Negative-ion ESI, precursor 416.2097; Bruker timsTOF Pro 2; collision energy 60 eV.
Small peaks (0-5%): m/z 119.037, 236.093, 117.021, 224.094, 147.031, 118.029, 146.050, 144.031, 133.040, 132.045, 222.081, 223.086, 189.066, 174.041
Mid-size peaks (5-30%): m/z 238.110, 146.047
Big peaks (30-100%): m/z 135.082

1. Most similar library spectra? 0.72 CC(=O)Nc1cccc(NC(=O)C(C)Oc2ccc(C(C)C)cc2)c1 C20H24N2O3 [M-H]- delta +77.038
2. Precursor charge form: [M-H]-
3. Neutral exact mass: 417.2165
4. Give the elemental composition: C24H27N5O2
5. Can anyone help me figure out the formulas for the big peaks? 238.110 C13H12N5-; 146.047 C6H4N5-; 135.082 C9H11O-
6. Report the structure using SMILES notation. Cc1ccc(C)c(OCC(O)Cn2cnc3c(NCc4ccccc4)ncnc32)c1C
7. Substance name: 1-[6-(benzylamino)-9H-purin-9-yl]-3-(2,3,6-trimethylphenoxy)propan-2-ol
